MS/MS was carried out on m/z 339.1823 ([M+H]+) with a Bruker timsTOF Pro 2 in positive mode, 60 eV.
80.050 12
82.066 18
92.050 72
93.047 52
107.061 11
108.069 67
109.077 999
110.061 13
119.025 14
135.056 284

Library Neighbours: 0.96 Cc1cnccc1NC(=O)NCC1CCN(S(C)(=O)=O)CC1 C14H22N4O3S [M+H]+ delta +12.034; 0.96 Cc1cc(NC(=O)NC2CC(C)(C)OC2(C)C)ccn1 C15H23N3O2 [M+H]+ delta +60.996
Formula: C19H22N4O2
Rdbe: 11
Smiles: O=C1CCCN1Cc1ccc(CNC(=O)Nc2ccnc(C)c2)cc1
